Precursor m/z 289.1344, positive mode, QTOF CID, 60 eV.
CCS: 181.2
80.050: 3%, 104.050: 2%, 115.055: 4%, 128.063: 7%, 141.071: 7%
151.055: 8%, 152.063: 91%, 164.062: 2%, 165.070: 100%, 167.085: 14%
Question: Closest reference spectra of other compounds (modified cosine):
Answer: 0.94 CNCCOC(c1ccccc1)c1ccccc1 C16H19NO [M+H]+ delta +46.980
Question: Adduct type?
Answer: [M+H]+
Question: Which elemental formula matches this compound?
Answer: C19H16N2O
Question: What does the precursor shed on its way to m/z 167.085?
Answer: C6H6N2O
Question: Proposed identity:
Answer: N-(diphenylmethyl)pyridine-4-carboxamide
Question: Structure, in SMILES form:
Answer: O=C(NC(c1ccccc1)c1ccccc1)c1ccncc1
